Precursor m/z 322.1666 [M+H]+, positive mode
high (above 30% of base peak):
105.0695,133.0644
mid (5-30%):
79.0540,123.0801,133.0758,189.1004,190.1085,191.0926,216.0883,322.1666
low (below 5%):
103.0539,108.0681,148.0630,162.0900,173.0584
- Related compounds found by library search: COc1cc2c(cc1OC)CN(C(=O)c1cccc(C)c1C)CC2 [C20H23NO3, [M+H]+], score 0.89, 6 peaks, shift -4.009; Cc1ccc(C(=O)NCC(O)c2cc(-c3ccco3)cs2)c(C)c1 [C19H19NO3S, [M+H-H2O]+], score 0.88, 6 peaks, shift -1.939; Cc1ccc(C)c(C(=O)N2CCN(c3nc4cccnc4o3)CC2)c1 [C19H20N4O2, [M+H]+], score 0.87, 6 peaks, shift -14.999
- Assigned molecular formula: C18H19N5O
- Candidate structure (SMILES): Cc1ccc(C)c(C(=O)Nc2cnc(-n3nc(C)cc3C)nc2)c1
- Instrument: Orbitrap ID-X
- CE: NCE 60%
